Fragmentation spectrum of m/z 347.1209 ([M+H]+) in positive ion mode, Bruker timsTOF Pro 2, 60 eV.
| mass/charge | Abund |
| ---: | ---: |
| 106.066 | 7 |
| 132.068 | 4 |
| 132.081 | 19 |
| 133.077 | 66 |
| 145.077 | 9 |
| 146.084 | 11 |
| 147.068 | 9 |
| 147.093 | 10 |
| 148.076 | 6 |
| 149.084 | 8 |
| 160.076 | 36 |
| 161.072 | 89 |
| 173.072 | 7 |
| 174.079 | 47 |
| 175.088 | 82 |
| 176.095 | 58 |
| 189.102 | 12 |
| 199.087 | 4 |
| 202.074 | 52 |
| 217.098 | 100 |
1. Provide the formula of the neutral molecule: C18H16F2N2O3
2. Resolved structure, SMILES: C1(=O)CCc2cc(NC(=O)COc3ccc(F)c(F)c3)ccc2N1C
